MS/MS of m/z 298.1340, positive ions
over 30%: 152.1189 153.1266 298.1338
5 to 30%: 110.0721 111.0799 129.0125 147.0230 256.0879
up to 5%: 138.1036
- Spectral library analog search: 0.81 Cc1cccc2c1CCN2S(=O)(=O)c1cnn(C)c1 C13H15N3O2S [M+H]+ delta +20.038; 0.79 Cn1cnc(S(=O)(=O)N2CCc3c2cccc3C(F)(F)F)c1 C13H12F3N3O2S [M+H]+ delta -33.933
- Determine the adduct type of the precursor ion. [M+H]+
- Monoisotopic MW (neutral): 297.1259
- Formula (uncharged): C12H19N5O2S
- SMILES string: N(c1c(C)nn(C(C)C)c1C)S(=O)(=O)c1cn(C)cn1
- MS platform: Bruker timsTOF Pro 2
- Which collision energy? 20 eV
- CCS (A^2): 169.5
